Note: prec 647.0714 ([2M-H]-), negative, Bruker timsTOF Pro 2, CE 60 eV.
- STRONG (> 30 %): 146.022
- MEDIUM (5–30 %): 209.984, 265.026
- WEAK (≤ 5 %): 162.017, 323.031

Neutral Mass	324.0392
Formula	C11H11F3N2O4S
Fragments	209.984 C6H3F3NO2S-; 146.022 C6H3F3N-
Smiles	C=CCN(CC(=O)O)S(=O)(=O)c1cccnc1C(F)(F)F
